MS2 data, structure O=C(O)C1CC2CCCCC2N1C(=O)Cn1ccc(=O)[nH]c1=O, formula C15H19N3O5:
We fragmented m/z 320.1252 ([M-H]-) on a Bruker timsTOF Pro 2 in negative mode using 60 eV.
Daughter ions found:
s (above 30% of base peak) | 168.103 [C9H14NO2-] 111.020 [C4H3N2O2-]
m (5-30%) | 233.129 215.119 207.114 151.051 108.009 [C5H2NO2-] 82.030 [C4H4NO-] 80.015 [C4H2NO-]
w (below 5%) | 187.124 137.036 [C6H5N2O2-] 122.099 [C8H12N-] 107.060 99.020 91.031 81.023 [C4H3NO-]
CCS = 175.8
